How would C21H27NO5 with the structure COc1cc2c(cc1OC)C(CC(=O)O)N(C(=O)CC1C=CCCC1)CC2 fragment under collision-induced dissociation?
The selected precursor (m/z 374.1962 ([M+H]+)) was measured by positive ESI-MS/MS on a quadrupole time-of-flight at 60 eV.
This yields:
mz,intensity
81.070,347
131.073,155
148.076,249
174.067,156
176.071,436
177.079,390
192.102,999
Ion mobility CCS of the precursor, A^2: 193.5
